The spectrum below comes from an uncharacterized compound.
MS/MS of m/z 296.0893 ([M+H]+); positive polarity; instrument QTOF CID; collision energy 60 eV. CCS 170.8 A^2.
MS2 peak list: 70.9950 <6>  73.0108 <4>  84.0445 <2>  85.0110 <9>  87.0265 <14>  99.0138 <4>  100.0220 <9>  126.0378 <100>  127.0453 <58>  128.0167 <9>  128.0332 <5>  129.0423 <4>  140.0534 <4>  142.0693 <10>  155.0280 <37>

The [M+H]+ assignment implies a neutral mass of 296.0893 - 1.0073 = 295.0820 Da.
formula_candidates=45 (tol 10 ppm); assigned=C13H17N3OS2; error=+2.4 ppm; rdbe=7
Fragment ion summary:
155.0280 C6H7N2OS+, loss of C7H11NS
142.0693 C7H12NS+, loss of C6H6N2OS
128.0167 C5H6NOS+, loss of C8H12N2S
127.0453 C6H9NS+, loss of C7H9N2OS
126.0378 C6H8NS+, loss of C7H10N2OS
Substructures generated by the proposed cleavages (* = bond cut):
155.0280 *C(=O)Nc1nc(C)c(C)s1
142.0693 *c1sc(C(C)C)nc1C
128.0167 *C(=O)c1sc(*)nc1C
Compound: n1c(C(C)C)sc(C(=O)Nc2nc(C)c(C)s2)c1C; Formula: C13H17N3OS2
